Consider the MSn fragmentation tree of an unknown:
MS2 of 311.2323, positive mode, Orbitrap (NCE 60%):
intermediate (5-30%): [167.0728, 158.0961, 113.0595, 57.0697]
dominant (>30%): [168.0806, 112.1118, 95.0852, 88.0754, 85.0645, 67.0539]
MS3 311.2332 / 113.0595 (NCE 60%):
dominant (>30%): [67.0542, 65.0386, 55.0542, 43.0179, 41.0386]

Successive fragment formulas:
C17H31N2O3+, minus C11H22N2O gives C6H9O2+
ADDUCT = [M+H]+
FORMULA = C17H30N2O3
SMILES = O=C(NCC1(N2CCOCC2)CCCCC1)C1CCCOC1
